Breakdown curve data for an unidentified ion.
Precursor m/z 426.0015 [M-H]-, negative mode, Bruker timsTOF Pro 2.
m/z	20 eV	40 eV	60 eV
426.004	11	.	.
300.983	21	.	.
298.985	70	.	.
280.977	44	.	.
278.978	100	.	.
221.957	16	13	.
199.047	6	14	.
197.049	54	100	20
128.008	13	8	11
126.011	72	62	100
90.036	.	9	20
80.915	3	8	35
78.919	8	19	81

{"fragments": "197.049 C9H10ClN2O-; 78.919 Br-", "formula": "C17H16BrClFN3O2", "smiles": "CN(CC(=O)Nc1ccccc1Cl)C(=O)CNc1ccc(Br)cc1F"}
